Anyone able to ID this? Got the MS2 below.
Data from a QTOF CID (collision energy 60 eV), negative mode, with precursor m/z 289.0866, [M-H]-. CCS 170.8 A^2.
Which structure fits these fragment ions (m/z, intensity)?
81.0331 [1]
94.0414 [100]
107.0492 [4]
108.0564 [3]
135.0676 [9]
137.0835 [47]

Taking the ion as [M-H]-, the neutral mass is 289.0866 + 1.0073 = 290.0939 Da.
Mass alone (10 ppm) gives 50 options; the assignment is C14H15ClN4O, error +1.5 ppm, RDBE 9.
Assign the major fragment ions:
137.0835 C6H9N4-, loss of C8H5ClO
135.0676 C6H7N4-, loss of C8H7ClO
108.0564 C5H6N3-, loss of C9H8ClNO
94.0414 C4H4N3-, loss of C10H10ClNO
With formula C14H15ClN4O, the structure that explains the spectrum is O=C(Cc1ccc(Cl)cc1)N1CCC(c2nnc[nH]2)C1.
